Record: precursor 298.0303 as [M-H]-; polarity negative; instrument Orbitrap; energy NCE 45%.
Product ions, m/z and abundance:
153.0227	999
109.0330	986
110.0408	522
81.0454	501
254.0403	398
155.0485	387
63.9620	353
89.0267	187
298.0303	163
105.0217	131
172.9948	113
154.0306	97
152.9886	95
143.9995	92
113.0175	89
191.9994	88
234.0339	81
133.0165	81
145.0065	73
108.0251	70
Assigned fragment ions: 254.0403 C10H9FN3O2S-, 110.0408 C6H5FN-, 89.0267 C6H3N-, 81.0454 C4H5N2-, 63.9620 O2S-. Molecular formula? C11H10FN3O4S. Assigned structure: Cn1cc(S(=O)(=O)Nc2ccc(C(=O)O)cc2F)cn1.
